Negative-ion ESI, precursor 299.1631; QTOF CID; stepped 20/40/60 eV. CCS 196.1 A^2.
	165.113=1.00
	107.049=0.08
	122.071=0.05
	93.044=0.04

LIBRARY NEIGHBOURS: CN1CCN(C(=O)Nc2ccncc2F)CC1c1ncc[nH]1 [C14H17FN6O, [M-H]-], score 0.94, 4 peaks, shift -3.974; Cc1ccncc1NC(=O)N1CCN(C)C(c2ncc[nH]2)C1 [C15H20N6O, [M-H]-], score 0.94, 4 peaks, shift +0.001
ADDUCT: [M-H]-
NEUTRAL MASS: 300.1699
FORMULA: C15H20N6O
PRECURSOR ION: C15H19N6O-
FRAGMENTS: 165.113 C8H13N4-; 122.071 C6H8N3-; 93.044 C5H5N2-
SMILES: Cc1cncc(NC(=O)N2CCN(C)C(c3ncc[nH]3)C2)c1
